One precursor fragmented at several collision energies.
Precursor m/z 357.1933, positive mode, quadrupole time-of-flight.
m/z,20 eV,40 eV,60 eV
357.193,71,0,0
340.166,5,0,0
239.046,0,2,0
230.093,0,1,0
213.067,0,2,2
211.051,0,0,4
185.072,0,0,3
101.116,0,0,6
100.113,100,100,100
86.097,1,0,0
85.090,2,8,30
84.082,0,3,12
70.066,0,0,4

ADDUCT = [M+H]+
FORMULA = C19H24N4O3
SMILES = CC(C)C(C(=O)Nc1ccc(Oc2cccc(C(N)=O)c2)nc1)N(C)C
